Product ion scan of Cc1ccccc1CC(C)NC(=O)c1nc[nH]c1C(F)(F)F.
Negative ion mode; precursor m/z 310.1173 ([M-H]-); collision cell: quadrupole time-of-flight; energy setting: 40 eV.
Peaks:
tall [>30%] | 138.0108 [C5HFN3O-]
medium [5-30%] | 119.0250 [C6H3N2O-],120.0202,134.0092 [C4HF3N2-],135.0176 [C4H2F3N2-],139.0283,140.0272 [C5H3FN3O-],162.0048 [C5HF3N2O-],164.0263 [C7H3FN3O-],165.0345,181.0766,209.0729 [C13H9N2O-],229.0782,250.0997 [C15H12N3O-],270.1057 [C15H13FN3O-]
short [<5%] | 234.0682
